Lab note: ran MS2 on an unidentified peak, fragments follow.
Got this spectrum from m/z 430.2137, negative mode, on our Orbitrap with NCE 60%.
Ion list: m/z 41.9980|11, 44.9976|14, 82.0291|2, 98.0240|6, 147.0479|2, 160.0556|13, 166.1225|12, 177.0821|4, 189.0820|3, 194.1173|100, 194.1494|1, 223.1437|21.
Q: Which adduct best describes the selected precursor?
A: [M+HCOO]-
Q: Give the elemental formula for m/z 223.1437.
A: C12H19N2O2-
Q: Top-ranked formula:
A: C22H28FN3O2
Q: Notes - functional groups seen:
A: amide; lactam; benzene ring; indole; aryl fluoride
Q: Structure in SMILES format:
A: O=C(NC1CCCCCC1)C1CC(=O)N(CCc2c[nH]c3ccc(F)cc23)C1
Q: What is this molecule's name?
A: N-cycloheptyl-1-[2-(5-fluoro-1H-indol-3-yl)ethyl]-5-oxopyrrolidine-3-carboxamide
